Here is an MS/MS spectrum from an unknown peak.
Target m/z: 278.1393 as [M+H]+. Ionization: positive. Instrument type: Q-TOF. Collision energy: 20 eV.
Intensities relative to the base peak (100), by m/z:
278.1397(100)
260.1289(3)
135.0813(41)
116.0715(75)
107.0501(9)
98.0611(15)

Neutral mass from [M+H]+: 278.1393 - 1.0073 = 277.1320 Da.
Exam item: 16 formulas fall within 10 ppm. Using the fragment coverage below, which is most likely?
C8H19N7O2S -0.3 ppm, 100%
C15H19NO4 +2.2 ppm, 100%
C9H20N5O3P +5.9 ppm, 100%
Equal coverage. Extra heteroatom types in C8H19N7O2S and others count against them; C15H19NO4 stands (+2.2 ppm, RDBE 7).
Formulas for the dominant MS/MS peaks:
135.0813 C9H11O+, loss of C6H9NO3
116.0715 C5H10NO2+, loss of C10H10O2
107.0501 C7H7O+, loss of C8H13NO3; hydroxybenzyl
98.0611 C5H8NO+, loss of C10H12O3
Matched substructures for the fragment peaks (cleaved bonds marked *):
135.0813 *Cc1ccc(OCC)cc1
116.0715 *N1CCC(C(=O)O)C1
These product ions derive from CCOc1ccc(CC(=O)N2CCC(C(=O)O)C2)cc1, molecular formula C15H19NO4.
